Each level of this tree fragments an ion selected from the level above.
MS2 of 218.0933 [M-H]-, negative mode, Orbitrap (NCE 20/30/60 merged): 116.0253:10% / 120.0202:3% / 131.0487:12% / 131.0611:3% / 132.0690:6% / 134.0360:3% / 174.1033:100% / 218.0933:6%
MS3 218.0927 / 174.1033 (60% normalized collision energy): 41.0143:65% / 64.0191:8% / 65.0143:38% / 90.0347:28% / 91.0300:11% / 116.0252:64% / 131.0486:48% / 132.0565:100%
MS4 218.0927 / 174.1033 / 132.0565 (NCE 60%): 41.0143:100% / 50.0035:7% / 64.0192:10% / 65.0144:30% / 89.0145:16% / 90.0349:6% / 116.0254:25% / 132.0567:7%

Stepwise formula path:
C11H12N3O2-, minus CO2 gives C10H12N3-, minus C3H6 gives C7H6N3-
1. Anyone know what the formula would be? C11H13N3O2
2. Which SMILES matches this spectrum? O=C(O)c1cc(C)nc2c1cnn2C(C)C
